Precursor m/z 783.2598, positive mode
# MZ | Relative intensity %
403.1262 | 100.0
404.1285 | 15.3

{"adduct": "[2M+Na]+", "formula": "C19H19F3N2O3", "instrument": "Bruker timsTOF Pro 2", "collision_energy": "stepped 20/40/60 eV", "ccs": "263.8"}
